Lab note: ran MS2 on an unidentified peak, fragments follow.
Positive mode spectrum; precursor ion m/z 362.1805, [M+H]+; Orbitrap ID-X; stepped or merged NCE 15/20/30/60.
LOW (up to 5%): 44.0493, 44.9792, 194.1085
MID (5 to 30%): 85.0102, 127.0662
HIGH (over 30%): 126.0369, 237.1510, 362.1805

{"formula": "C18H24FN5S", "smiles": "c1(CN2CC3CN(c4ncnc(CC)c4F)CC3C2)sc(C)nc1C"}
